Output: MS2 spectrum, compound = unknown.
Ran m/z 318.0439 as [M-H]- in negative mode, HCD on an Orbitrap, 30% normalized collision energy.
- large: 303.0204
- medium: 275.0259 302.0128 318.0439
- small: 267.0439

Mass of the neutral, [M-H]- basis: 318.0439 + 1.0073 = 319.0512 Da
Of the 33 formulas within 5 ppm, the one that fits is C15H11ClFN3O2 (-3.8 ppm, RDBE 11).
Observed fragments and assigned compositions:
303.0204 C14H7ClFN3O2-, loss of a methyl radical (CH3)
302.0128 C14H6ClFN3O2-, loss of CH4
Putative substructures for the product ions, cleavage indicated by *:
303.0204 *Oc1cc2ncnc(Nc3ccc(F)c(Cl)c3)c2cc1O
302.0128 *Oc1cc2ncnc(Nc3ccc(F)c(Cl)c3)c2cc1O
Likely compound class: Benzodiazines
Conclusion: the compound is COc1cc2ncnc(Nc3ccc(F)c(Cl)c3)c2cc1O, formula C15H11ClFN3O2.
